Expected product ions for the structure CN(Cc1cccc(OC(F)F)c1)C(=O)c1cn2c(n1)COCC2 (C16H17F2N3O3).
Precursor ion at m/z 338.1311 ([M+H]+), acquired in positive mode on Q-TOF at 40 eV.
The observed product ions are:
Dominant: [151.051,157.046 [C8H7F2O+]]
Intermediate: [109.046,107.025,213.103,281.111]
Minor: [107.050,214.111]
